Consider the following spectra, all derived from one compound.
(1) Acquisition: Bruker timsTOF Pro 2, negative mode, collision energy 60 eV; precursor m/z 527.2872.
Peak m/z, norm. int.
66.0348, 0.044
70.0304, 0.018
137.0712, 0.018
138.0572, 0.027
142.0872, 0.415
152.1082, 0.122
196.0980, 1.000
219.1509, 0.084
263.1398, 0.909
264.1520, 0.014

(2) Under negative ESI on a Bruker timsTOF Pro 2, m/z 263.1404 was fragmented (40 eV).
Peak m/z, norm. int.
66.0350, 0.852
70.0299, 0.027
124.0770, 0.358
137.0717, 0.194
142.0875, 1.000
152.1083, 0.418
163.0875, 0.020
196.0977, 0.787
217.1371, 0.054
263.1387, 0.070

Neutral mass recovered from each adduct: 264.1472 from 527.2872 as [2M-H]-, 264.1477 from 263.1404 as [M-H]-.
Formula: C14H20N2O3
Fragments: from the [2M-H]- precursor, 263.1398 C14H19N2O3-, 219.1509 C13H19N2O-, 196.0980 C10H14NO3-, 152.1082 C9H14NO-, 142.0872 C7H12NO2-
Smiles: O=C(CCn1cccc1)NC1CCC(C(=O)O)CC1
